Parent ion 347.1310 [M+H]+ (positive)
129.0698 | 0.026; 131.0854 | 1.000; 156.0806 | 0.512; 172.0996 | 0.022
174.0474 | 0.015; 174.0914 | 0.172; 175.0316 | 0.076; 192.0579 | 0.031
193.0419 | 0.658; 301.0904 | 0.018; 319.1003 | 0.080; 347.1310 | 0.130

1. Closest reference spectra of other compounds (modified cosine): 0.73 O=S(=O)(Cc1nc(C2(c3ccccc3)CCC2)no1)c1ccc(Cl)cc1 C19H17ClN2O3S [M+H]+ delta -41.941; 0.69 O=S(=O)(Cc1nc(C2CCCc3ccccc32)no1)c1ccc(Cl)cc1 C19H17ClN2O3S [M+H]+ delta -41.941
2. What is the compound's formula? C17H16F2N4O2
3. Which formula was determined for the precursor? C17H17F2N4O2+
4. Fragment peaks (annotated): 319.1003 C15H13F2N4O2+, 131.0854 C10H11+
5. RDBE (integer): 11
6. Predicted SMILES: n1(C)nc(-c2nc(C3CCCc4ccccc43)no2)cc1OC(F)F
7. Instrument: Orbitrap ID-X
8. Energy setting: NCE 20%
